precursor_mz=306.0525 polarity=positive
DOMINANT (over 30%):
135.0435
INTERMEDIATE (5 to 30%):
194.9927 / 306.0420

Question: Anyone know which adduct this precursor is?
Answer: [M+H]+
Question: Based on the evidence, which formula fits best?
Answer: C15H12ClNO4
Question: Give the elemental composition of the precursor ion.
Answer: C15H13ClNO4+
Question: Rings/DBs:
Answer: 10
Question: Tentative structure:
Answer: O=C(O)c1cc(NCc2ccc3c(c2)OCO3)ccc1Cl
Question: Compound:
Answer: 5-[(1,3-benzodioxol-5-ylmethyl)amino]-2-chlorobenzoic acid
Question: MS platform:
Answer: Orbitrap ID-X
Question: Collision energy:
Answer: NCE 20
